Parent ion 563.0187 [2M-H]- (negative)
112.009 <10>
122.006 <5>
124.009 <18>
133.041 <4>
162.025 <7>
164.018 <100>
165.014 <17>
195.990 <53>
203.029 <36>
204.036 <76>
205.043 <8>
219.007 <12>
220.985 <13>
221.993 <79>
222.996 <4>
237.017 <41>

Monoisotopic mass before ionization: 282.0133. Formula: C11H10N2O3S2. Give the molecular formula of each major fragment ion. 237.017 C10H9N2OS2-, 220.985 C9H5N2OS2-, 122.006 C6H4NS-. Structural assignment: Cc1cscc1C(=O)NCc1nc(C(=O)O)cs1. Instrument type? Bruker timsTOF Pro 2. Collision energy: 60 eV. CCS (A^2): 221.0.
